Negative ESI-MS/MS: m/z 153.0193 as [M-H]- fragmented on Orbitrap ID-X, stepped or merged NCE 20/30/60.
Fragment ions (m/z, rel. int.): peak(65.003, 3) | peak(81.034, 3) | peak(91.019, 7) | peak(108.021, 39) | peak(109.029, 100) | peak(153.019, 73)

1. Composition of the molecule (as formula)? C7H6O4
2. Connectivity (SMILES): O=C(O)c1cccc(O)c1O
3. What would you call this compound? 2,3-Dihydroxybenzoic acid
